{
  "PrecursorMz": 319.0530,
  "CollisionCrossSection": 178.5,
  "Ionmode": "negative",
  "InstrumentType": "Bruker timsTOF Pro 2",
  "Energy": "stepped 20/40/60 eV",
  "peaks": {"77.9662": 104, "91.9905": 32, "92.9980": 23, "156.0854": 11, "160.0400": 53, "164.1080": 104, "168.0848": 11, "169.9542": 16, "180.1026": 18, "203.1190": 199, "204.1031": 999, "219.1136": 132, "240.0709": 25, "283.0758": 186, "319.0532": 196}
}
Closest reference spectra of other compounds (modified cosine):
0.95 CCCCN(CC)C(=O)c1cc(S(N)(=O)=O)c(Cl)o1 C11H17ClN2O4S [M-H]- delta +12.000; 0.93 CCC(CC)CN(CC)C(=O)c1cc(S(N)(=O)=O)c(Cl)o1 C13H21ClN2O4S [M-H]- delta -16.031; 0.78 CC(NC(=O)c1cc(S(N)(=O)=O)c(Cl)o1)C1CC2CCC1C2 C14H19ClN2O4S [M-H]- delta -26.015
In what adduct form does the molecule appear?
[M-H]-
Neutral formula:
C12H17ClN2O4S
Which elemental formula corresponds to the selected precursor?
C12H16ClN2O4S-
What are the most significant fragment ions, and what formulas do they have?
283.0758 C12H15N2O4S-; 204.1031 C12H14NO2-; 160.0400 C9H6NO2-; 77.9662 NO2S-
Neutral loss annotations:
ClH (hydrogen chloride) to 283.0758
Tentative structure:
CCC1C(C)CCN1C(=O)c1cc(S(N)(=O)=O)c(Cl)o1
